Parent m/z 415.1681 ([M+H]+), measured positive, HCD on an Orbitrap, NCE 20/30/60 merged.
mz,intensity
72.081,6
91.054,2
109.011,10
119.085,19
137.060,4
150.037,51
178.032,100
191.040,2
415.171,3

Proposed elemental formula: C22H26N2O4S
Putative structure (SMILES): COc1ccc(C2Sc3ccccc3N(CCN(C)C)C(=O)C2OC(C)=O)cc1
Which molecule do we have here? diltiazem
